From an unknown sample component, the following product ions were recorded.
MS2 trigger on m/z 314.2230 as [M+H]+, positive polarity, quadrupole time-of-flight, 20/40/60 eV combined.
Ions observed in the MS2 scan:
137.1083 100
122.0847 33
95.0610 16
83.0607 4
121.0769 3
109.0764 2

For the [M+H]+ case the neutral comes to 314.2230 - 1.0073 = 313.2157 Da.
Mass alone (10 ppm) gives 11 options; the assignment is C19H27N3O, error +1.0 ppm, RDBE 8.
My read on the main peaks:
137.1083 C8H13N2+, loss of C11H15NO
122.0847 C7H10N2+, loss of C12H18NO
121.0769 C7H9N2+, loss of C12H19NO
95.0610 C5H7N2+, loss of C14H21NO
83.0607 C4H7N2+, loss of C15H21NO
Structural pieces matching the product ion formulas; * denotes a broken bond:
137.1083 *Cc1c[nH]nc1C(C)(C)C
122.0847 *c1c[nH]nc1C(C)(C)C
121.0769 *c1c[nH]nc1C(C)(C)C
83.0607 *Cc1c[nH]nc1*
ID: CC(C)(C)c1n[nH]cc1CNCC1CCOC1c1ccccc1  FORMULA: C19H27N3O
